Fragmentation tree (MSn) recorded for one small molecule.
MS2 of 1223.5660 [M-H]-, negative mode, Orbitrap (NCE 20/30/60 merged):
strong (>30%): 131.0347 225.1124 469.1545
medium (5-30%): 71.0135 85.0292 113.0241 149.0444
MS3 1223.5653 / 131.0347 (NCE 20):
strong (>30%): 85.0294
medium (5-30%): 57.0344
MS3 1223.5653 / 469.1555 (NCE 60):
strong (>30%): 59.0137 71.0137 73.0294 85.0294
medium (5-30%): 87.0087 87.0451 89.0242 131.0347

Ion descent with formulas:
C57H91O28-, minus C52H84O24 gives C5H7O4-
C57H91O28-, minus C39H62O14 gives C18H29O14-
{"formula": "C57H92O28", "class": "Terpene glycosides", "smiles": "CC1OC(OC2C(OC(=O)C34CCC(C)(C)CC3C3=CCC5C6(C)CC(O)C(OC7OC(CO)C(O)C(O)C7O)C(C)(CO)C6C(O)CC5(C)C3(C)CC4O)OCC(O)C2O)C(O)C(O)C1OC1OCC(O)C(OC2OCC(O)(CO)C2O)C1O", "name": "Butyroside B"}
